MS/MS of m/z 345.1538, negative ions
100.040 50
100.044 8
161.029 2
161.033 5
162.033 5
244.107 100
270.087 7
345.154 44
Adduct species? [M-H]-
Candidate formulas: C15H21F3N4O2 (-1.7 ppm), C12H22N6O6 (+2.9 ppm), C10H27FN6O2S2 (-2.9 ppm), C14H26ClF3N2O2 (-7.0 ppm), C8H24ClFN10S (+9.3 ppm); 58 CHNOPSFCl formulas within 10 ppm
What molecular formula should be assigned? C15H21F3N4O2
Annotate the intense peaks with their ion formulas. 270.087 C12H11F3N3O-; 244.107 C11H13F3N3-; 161.033 C6H4F3N2-; 100.040 C4H6NO2-
Can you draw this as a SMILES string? N1(c2ccc(C(F)(F)F)cn2)CCC(NC(=O)NCC(C)O)CC1
Instrument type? Bruker timsTOF Pro 2
CE: 20 eV
CCS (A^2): 182.6
